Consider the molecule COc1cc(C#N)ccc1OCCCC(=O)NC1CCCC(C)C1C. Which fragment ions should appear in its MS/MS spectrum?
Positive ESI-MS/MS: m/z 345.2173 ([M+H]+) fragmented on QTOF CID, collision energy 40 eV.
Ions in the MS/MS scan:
large (>30%) at m/z 86.061.
medium (5-30%) at m/z 111.118; 150.056; 196.170.
small (<5%) at m/z 69.072.
